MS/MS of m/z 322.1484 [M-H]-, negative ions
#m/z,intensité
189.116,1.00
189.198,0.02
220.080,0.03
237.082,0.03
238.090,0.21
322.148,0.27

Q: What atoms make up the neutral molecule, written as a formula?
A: C17H25NO3S
Q: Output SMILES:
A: CC(C)(C)C(=O)Nc1cccc(CS(=O)C2CCOCC2)c1
Q: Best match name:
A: 2,2-dimethyl-N-{3-[(oxane-4-sulfinyl)methyl]phenyl}propanamide
Q: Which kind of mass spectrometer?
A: Bruker timsTOF Pro 2
Q: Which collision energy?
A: 20 eV
Q: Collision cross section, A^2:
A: 178.2
